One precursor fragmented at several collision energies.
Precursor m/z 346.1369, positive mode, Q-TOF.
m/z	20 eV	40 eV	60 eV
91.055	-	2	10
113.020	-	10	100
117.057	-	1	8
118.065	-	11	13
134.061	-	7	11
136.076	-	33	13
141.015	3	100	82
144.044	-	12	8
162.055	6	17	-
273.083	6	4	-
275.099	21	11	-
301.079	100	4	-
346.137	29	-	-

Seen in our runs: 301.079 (C16H11F2N2O2+) tops the low-energy scan, 113.020 (C6H3F2+) tops the high-energy scan.
{"adduct": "[M+H]+", "fragments": "301.079 C16H11F2N2O2+; 275.099 C15H13F2N2O+; 144.044 C9H6NO+; 141.015 C7H3F2O+; 118.065 C8H8N+; 113.020 C6H3F2+", "formula": "C18H17F2N3O2", "smiles": "CCNC(=O)N1CCc2ccc(NC(=O)c3cc(F)cc(F)c3)cc21"}
